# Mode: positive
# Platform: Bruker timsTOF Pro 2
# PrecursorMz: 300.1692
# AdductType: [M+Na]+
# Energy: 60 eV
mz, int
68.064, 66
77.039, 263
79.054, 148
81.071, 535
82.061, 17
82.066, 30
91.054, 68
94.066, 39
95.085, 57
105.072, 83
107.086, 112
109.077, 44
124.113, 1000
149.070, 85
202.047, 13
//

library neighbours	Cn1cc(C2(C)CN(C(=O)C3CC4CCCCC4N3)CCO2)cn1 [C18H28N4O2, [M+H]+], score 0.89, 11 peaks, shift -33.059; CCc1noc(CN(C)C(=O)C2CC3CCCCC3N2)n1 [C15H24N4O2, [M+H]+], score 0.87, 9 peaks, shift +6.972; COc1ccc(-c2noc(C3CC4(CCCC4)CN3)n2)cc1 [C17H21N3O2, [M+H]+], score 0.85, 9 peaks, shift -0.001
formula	C15H23N3O2
fragments	124.113 C8H14N+; 107.086 C8H11+; 81.071 C6H9+; 79.054 C6H7+; 77.039 C6H5+
rdbe	6
groups	amide, pyrimidine
smiles	Cc1cc(C(=O)NCC2CCOC2C(C)C)nc(C)n1
